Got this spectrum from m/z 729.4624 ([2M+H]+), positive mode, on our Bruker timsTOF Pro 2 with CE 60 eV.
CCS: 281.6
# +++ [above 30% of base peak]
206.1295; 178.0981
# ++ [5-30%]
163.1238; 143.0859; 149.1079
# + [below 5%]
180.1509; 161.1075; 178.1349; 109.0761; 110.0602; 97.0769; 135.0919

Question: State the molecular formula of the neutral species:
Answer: C22H28N4O
Question: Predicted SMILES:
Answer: C1CC2C(NC(=O)N3CCC(c4cnn(CC)c4)CC3)C2c2ccccc21
